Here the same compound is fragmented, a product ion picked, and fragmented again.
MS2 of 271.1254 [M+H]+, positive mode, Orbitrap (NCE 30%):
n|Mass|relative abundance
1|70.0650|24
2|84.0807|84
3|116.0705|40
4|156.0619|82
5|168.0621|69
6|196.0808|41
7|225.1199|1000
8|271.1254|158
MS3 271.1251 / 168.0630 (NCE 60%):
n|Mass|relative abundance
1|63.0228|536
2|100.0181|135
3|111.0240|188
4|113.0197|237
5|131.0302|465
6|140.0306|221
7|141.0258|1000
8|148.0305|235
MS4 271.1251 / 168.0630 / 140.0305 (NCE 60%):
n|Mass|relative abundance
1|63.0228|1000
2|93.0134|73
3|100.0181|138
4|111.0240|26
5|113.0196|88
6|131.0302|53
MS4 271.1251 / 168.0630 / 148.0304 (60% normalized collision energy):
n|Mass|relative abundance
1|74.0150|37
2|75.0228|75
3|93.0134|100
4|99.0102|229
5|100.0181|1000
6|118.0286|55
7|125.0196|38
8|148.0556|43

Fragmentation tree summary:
C13H17F2N2O2+, minus C4H9NO2 gives C9H8F2N+, minus C2H4 gives C7H4F2N+
1. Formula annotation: C13H16F2N2O2
2. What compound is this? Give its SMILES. c1cc(F)c(N2CCN(C(C)C(=O)O)CC2)cc1F
